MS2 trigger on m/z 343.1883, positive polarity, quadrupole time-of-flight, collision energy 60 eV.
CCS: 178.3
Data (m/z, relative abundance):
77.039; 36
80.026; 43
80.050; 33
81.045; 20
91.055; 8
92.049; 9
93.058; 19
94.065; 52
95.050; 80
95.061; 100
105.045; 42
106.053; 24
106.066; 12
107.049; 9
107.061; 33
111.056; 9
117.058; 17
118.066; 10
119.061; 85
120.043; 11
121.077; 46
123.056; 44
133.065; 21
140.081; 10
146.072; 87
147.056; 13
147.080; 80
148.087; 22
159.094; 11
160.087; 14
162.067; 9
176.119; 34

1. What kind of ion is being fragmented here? [M+H]+
2. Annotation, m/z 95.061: C5H7N2+
3. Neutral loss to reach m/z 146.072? C9H15N3O2
4. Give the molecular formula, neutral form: C17H22N6O2
5. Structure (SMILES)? C(NC1CC(=O)N(C2CC2)C1c1ccnn1C)c1ccc(OC)nn1
6. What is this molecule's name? (4R,5R)-1-cyclopropyl-4-{[(6-methoxypyridazin-3-yl)methyl]amino}-5-(1-methyl-1H-pyrazol-5-yl)pyrrolidin-2-one
